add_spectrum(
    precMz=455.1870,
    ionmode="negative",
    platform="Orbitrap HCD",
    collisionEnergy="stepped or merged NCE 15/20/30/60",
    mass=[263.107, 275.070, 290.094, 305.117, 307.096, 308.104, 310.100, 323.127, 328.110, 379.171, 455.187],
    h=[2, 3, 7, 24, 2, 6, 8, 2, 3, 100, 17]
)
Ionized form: [M+HCOO]-. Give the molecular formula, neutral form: C22H28F2O5. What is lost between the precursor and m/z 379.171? C2H4O3. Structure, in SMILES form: C1(O)(C(=O)CO)C(C)CC2C3CC(F)C4=CC(=O)C=CC4(C)C3(F)C(O)CC21C.
